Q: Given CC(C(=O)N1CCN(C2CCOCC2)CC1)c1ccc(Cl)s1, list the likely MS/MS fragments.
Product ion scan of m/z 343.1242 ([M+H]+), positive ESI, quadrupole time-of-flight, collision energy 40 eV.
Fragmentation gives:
>30% at m/z 144.988.
5-30% at m/z 87.092 171.150 99.092 109.011 110.019 216.025 271.068.
<5% at m/z 242.041 128.108 67.055 85.076 85.065 259.066.
